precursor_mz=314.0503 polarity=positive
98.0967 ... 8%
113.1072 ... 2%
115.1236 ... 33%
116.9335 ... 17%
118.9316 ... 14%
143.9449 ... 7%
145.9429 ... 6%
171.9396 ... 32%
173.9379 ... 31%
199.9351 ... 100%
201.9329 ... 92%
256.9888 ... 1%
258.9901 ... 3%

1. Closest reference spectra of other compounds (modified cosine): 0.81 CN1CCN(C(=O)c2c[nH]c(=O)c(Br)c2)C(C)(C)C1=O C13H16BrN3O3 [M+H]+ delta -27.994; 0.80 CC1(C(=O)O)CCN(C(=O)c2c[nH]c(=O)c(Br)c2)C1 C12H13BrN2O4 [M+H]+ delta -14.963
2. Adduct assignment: [M+H]+
3. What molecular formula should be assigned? C12H16BrN3O2
4. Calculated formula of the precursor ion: C12H17BrN3O2+
5. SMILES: CC1CN(C(=O)c2c[nH]c(=O)c(Br)c2)CC(C)N1
6. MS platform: Bruker timsTOF Pro 2
7. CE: 40 eV
8. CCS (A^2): 170.5
